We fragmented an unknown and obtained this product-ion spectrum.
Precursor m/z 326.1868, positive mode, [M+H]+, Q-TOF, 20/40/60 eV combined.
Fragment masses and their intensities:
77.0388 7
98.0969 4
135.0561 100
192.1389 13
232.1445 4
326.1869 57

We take [M+H]+, so the intact neutral weighs 326.1868 - 1.0073 = 325.1795 Da.
Of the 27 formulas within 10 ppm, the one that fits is C19H23N3O2 (+1.5 ppm, RDBE 10).
Product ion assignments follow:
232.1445 C13H18N3O+, loss of C6H6O
192.1389 C12H18NO+, loss of C7H6N2O
135.0561 C7H7N2O+, loss of C12H17NO
98.0969 C6H12N+, loss of C13H12N2O2
77.0388 C6H5+, loss of C13H19N3O2; phenyl
Annotation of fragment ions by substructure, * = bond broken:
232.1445 *CC1CCCN(C(=O)c2n[nH]c3c2CCC3)C1
192.1389 *N1CCCC(COc2ccccc2)C1
135.0561 *C(=O)c1n[nH]c2c1CCC2
98.0969 *CC1CCCN(*)C1
It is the C19H23N3O2 compound drawn as C1Cc2[nH]nc(C(=O)N3CCCC(COc4ccccc4)C3)c2C1.
Caveat: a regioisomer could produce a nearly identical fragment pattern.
